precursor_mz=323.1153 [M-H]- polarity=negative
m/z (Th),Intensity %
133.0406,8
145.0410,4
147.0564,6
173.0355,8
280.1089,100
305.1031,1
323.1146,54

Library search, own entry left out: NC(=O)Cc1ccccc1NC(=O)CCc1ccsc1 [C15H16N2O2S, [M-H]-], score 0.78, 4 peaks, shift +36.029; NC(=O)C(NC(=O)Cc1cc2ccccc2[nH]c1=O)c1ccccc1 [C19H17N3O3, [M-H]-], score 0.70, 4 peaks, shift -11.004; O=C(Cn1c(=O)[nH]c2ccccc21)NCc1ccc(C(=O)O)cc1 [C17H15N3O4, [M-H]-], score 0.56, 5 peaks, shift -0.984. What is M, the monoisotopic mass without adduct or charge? 324.1222. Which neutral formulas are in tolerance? C17H16N4O3 (+1.0 ppm), C10H16N10OS (-1.1 ppm), C17H19ClF2N2 (+6.5 ppm), C11H21ClN4O5 (+7.8 ppm), C14H26Cl2N2S (+9.9 ppm); 51 CHNOPSFCl formulas within 10 ppm. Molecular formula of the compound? C17H16N4O3. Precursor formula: C17H15N4O3-. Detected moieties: amide, benzene ring, imidazole. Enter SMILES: NC(=O)C(NC(=O)Cn1c(=O)[nH]c2ccccc21)c1ccccc1. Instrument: Bruker timsTOF Pro 2. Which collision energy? 20 eV. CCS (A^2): 175.7.
